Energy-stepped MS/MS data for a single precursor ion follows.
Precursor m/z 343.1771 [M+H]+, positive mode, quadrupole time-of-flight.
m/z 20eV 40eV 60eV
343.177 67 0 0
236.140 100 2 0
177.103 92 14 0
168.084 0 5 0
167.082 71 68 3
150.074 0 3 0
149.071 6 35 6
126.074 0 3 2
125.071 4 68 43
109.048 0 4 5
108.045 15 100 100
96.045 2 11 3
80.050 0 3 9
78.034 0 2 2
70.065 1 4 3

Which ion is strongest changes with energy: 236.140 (C12H18N3O2+) at the low end, 108.045 (C6H6NO+) at the high end.
{"formula": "C18H22N4O3", "smiles": "CC(=O)NCc1cc(OC2CCN(C(=O)c3[nH]ccc3C)C2)ccn1"}
